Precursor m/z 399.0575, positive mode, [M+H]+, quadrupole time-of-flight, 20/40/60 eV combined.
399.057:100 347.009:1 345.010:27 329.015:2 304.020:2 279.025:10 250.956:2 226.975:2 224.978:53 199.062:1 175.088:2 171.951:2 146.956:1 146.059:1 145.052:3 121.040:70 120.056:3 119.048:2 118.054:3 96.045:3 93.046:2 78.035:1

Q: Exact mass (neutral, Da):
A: 398.0491
Q: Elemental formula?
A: C17H15BrN6O
Q: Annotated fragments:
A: 345.010 C13H10BrN6O+; 224.978 C7H6BrN4+; 121.040 C6H5N2O+; 96.045 C5H6NO+
Q: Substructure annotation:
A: amide; pyridine; pyrazole; aryl bromide
Q: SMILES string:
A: n1cccc(N(CC2CC2)C(=O)c2ccc(-n3cc(Br)cn3)nn2)c1
